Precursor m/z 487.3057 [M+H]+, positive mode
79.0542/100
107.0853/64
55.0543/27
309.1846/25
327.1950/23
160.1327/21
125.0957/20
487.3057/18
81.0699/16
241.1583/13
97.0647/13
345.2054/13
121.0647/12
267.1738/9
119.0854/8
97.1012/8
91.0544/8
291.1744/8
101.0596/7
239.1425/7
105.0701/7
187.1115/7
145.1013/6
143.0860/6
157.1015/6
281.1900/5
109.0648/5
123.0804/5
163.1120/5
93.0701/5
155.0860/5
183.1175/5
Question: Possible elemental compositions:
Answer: C29H42O6 (+0.6 ppm), C26H43FO7 (-1.8 ppm), C20H41F3N6O2S (+4.2 ppm); 57 CHNOPSFCl formulas within 5 ppm
Question: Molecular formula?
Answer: C29H42O6
Question: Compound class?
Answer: Pregnane steroids
Question: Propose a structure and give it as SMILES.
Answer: CC12CCC(=O)C=C1CCC1C2C(O)CC2(C)C1CCC2(O)C(=O)COC(=O)CCC1CCCC1
Question: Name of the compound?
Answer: Hydrocortisone cypionate
Question: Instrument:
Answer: Orbitrap ID-X
Question: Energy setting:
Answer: NCE 20/30/60 merged
